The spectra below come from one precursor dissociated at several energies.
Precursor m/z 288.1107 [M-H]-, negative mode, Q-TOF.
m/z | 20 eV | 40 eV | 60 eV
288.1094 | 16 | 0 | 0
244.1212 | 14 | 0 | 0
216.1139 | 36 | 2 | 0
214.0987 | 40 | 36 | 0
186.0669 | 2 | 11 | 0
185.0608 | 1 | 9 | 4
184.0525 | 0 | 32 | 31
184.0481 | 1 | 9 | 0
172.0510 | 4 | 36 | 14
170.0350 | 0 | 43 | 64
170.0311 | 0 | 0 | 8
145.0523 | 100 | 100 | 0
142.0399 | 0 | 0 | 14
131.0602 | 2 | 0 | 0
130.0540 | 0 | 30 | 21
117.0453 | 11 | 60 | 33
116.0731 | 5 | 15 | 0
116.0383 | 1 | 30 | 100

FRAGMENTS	244.1212 C12H14N5O-; 145.0523 C7H5N4-; 116.0731 C5H10NO2-
FORMULA	C13H15N5O3
SMILES	c1cc(-n2cnnn2)ccc1C(=O)N(CCC)CC(=O)O
NAME	2-{N-propyl-1-[4-(1H-1,2,3,4-tetrazol-1-yl)phenyl]formamido}acetic acid
